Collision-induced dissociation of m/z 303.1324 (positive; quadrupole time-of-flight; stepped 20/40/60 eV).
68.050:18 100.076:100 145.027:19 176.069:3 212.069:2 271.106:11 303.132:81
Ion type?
[M+H]+
Which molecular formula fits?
C14H17F3N2O2
What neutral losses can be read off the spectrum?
CH4O (methanol) to 271.106
Structure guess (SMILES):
COC1CNC(C(=O)N(C)Cc2cc(F)c(F)c(F)c2)C1
Molecule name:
(2R,4S)-4-methoxy-N-methyl-N-[(3,4,5-trifluorophenyl)methyl]pyrrolidine-2-carboxamide
